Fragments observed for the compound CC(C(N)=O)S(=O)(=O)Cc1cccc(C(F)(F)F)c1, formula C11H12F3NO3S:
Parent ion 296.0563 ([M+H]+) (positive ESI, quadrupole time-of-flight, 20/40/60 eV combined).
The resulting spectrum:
mz,intensity,formula
77.0054,3,C2H5OS+
109.0451,26,C7H6F+
119.0294,4,C8H4F+
120.0113,2,C3H6NO2S+
136.0560,3,
139.0357,4,C8H5F2+
156.0621,5,
159.0421,100,C8H6F3+
212.0876,2,
231.0871,2,
